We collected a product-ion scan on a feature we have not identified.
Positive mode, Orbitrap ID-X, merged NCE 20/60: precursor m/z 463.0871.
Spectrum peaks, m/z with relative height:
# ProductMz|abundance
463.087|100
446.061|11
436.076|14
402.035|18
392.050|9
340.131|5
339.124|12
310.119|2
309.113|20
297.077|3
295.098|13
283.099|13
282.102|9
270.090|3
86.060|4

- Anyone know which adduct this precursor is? [M+H]+
- The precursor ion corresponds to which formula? C22H20BrN6O+
- Precursor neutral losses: H3N (ammonia) to 446.061
- Formula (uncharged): C22H19BrN6O
- From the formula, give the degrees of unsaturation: 16
- Substructures: aniline nitrogen; benzene ring; pyridine; morpholine; pyrimidine; aryl bromide
- Identify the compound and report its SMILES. Nc1ncnc2nc(-c3ccc(N4CCOCC4)nc3)cc(-c3cccc(Br)c3)c12
